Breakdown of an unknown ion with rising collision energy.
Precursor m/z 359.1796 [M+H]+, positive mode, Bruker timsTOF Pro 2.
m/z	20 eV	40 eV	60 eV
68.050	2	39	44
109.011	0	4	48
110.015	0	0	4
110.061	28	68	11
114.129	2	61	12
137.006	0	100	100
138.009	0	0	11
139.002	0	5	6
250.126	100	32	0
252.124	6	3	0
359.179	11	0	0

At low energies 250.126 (C14H20NOS+) dominates the spectrum; 137.006 (C7H5OS+) does so at high energies.
- Provide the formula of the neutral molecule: C20H26N2O2S
- Enter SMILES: C1CCCCN(C(=O)c2ccccc2SCc2c(C)noc2C)CC1
